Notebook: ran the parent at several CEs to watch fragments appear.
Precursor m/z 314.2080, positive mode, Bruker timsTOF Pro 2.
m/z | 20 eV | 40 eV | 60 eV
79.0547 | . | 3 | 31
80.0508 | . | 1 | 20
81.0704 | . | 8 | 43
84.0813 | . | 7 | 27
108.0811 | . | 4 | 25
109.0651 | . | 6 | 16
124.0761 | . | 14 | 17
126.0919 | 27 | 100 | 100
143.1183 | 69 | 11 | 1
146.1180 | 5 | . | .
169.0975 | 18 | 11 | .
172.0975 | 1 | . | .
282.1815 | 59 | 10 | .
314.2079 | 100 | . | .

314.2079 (C15H28N3O4+) dominates at low energy and 126.0919 (C7H12NO+) at high energy.
Q: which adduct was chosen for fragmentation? [M+H]+
Provide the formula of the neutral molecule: C15H27N3O4
Proposed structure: COCC(NC(=O)N1CCCC(CC(N)=O)C1)C1CCCO1
Identity: 3-(carbamoylmethyl)-N-[2-methoxy-1-(oxolan-2-yl)ethyl]piperidine-1-carboxamide
